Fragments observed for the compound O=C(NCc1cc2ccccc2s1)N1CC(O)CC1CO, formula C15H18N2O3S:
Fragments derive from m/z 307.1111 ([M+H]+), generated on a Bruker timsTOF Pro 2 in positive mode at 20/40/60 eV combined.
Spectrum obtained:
intense, > 30 %	118.0867 [C5H12NO2+], 144.0662 [C6H10NO3+], 147.0271 [C9H7S+]
moderate, 5–30 %	82.0660 [C5H8N+], 100.0764 [C5H10NO+], 126.0556 [C6H8NO2+], 173.0926 [C7H13N2O3+], 307.1119 [C15H19N2O3S+]
Ion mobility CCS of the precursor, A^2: 174.7
